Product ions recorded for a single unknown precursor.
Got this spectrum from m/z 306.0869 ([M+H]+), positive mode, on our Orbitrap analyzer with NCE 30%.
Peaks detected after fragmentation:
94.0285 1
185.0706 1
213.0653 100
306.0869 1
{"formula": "C17H11N3O3", "smiles": "o1cccc1C=Nn1c(-c2ccco2)nc2ccccc2c1=O"}
